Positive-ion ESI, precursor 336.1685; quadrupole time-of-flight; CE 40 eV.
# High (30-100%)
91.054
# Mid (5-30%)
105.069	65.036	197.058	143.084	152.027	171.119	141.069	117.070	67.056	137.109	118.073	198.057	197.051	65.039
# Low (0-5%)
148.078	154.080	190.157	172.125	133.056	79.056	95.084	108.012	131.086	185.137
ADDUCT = [M+Na]+
FORMULA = C18H23N3O2
SMILES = Cc1ccc2c(c1)OC(C)CN2C(=O)c1cc(CC(C)C)n[nH]1
